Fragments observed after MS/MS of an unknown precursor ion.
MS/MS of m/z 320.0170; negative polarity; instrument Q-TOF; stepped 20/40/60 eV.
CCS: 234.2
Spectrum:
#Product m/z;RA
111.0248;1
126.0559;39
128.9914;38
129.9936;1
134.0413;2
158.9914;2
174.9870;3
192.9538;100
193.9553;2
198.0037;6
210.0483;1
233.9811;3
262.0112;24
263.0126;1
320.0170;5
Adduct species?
[M-H]-
From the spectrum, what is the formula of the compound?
C12H13ClFNO4S
2D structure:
Clc1cc(F)ccc1S(=O)(=O)N(CC(=O)O)C1CCC1
